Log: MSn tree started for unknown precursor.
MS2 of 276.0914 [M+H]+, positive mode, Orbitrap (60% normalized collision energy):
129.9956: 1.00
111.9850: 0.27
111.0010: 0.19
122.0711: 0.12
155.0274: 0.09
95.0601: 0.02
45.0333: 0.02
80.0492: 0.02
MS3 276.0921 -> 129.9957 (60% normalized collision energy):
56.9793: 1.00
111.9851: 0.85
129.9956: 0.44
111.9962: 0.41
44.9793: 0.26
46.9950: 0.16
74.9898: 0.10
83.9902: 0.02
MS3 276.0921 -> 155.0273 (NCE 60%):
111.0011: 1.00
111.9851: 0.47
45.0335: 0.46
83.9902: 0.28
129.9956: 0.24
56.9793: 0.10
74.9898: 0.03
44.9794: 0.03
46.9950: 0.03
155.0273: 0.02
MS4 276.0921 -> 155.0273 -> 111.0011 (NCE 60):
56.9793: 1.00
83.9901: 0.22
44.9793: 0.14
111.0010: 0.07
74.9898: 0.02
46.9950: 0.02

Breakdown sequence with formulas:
C12H14N5OS+ -(C6H7N3)-> C6H7N2OS+ -(C2H4O)-> C4H3N2S+
Neutral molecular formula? C12H13N5OS
Structure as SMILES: O=C(c1cscn1)N1CCN(c2ncccn2)CC1
